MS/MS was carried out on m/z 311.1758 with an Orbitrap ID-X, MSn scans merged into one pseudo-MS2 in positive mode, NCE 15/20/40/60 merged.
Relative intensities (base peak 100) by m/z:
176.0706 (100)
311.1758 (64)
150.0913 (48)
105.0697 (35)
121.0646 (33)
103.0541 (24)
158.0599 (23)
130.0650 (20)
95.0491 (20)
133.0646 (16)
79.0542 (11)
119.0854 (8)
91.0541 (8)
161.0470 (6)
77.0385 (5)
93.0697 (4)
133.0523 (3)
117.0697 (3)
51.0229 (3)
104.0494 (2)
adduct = [M+H]+
neutral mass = 310.1681
fragments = 176.0706 C10H10NO2+, 158.0599 C10H8NO+, 150.0913 C9H12NO+, 130.0650 C9H8N+, 121.0646 C8H9O+, 105.0697 C8H9+, 103.0541 C8H7+, 95.0491 C6H7O+
diagnostic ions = 91.0541 = benzyl/tropylium
formula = C19H22N2O2
rdbe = 10
smiles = Cc1cccc(CCNC(=O)N2CCc3ccc(O)cc3C2)c1
